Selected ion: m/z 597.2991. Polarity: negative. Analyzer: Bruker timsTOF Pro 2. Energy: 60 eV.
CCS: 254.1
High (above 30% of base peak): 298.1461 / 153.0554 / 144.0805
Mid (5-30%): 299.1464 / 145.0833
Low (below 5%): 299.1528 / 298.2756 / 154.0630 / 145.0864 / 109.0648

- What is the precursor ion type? [2M-H]-
- Give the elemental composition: C18H21NO3
- Assign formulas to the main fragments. 298.1461 C18H20NO3-, 153.0554 C8H9O3-, 144.0805 C10H10N-
- Suggested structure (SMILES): O=C(O)C1CCC(C(=O)N2CC3(CC3)c3ccccc32)CC1
